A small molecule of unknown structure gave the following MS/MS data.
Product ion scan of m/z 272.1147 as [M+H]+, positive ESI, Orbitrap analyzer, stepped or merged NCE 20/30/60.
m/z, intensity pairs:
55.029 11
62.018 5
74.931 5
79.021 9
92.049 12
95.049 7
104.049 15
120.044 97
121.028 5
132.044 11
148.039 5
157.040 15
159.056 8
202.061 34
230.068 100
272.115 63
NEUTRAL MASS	271.1069
PRECURSOR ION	C13H14N5O2+
FRAGMENTS	230.068 C10H8N5O2+, 95.049 C6H7O+
NEUTRAL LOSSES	C3H6 (propene) to 230.068
FORMULA	C13H13N5O2
RDBE	10
CLASS	Organoheterocyclic compounds / Triazolopyrimidines
GROUPS	benzene ring, pyrimidine
SMILES	n1c(-c2ccccc2OCCC)nc2[nH][nH]nc-2c1=O
NAME	Zaprinast
